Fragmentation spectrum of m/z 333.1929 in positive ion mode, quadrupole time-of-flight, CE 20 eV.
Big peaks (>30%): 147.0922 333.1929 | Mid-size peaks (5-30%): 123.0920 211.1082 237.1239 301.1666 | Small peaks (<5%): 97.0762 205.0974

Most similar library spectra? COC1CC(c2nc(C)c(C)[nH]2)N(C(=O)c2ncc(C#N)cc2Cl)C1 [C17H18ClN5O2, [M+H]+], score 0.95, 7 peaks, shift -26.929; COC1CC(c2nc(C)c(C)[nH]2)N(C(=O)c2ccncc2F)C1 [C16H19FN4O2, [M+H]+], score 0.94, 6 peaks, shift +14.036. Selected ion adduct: [M+H]+. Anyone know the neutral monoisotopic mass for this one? 332.1848. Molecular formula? C17H24N4O3. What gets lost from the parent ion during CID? CH4O (methanol) to 301.1666. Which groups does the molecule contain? amide, methoxy, pyrrolidine, imidazole. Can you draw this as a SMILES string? COC1CC(c2nc(C)c(C)[nH]2)N(C(=O)c2cc(C(C)C)on2)C1.
